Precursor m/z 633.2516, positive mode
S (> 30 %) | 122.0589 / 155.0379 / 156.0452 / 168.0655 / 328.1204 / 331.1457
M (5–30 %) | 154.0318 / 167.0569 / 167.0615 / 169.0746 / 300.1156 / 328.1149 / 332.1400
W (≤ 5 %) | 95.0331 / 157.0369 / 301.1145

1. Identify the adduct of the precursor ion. [2M+Na]+
2. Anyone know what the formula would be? C14H19N5OS
3. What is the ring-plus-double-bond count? 8
4. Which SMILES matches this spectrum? Cc1cccc(C)c1-n1nnnc1SC(C)C(=O)N(C)C
5. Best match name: 2-{[1-(2,6-dimethylphenyl)-1H-1,2,3,4-tetrazol-5-yl]sulfanyl}-N,N-dimethylpropanamide
6. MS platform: Bruker timsTOF Pro 2
7. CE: 40 eV
8. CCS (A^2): 245.9
